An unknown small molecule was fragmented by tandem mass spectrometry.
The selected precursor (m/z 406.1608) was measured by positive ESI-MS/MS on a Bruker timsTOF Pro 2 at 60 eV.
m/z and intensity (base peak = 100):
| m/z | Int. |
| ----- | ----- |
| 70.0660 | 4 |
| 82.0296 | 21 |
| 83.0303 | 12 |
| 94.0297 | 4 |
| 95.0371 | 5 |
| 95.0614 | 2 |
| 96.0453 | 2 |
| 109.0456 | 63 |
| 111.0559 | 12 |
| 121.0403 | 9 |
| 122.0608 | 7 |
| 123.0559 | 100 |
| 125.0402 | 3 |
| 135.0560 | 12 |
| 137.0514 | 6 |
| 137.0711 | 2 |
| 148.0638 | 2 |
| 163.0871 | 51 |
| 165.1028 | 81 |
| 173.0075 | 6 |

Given [M+H]+, one obtains M = 406.1608 - 1.0073 = 405.1535 Da.
At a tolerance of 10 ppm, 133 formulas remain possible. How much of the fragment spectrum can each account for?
C15H19F4N7O2 -0.3 ppm, 100%
C17H25F2N3O4S +0.3 ppm, 100%
C18H18F3N7O +2.5 ppm, 100%
C16H24FN3O8 -3.0 ppm, 100%
C20H24FN3O3S +3.2 ppm, 100%
The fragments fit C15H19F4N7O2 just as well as C20H24FN3O3S, but the true formula is C20H24FN3O3S (+3.2 ppm, RDBE 10).
Observed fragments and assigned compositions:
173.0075 C7H6FO2S+, loss of C13H19N3O
163.0871 C9H11N2O+, loss of C11H14FNO2S
109.0456 C7H6F+, loss of C13H19N3O3S; fluorobenzyl
95.0371 C5H5NO+, loss of C15H20FN2O2S
70.0660 C4H8N+, loss of C16H17FN2O3S; pyrrolinium (proline/pyrrolidine immonium)
Confirmed: Cc1ccc(F)c(S(=O)(=O)N2CCC(Oc3cccnc3N3CCCC3)C2)c1 (C20H24FN3O3S).
